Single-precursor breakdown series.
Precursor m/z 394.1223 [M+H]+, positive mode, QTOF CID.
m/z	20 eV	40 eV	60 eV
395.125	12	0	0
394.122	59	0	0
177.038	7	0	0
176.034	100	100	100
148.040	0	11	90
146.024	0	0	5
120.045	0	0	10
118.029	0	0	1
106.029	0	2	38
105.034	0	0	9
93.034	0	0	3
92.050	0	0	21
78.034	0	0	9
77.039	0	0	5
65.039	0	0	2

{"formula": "C21H19N3O3S", "smiles": "O=C1COc2ccc(C(=O)N3CCC(c4nc5ccccc5s4)CC3)cc2N1", "name": "6-[4-(1,3-benzothiazol-2-yl)piperidine-1-carbonyl]-3,4-dihydro-2H-1,4-benzoxazin-3-one"}
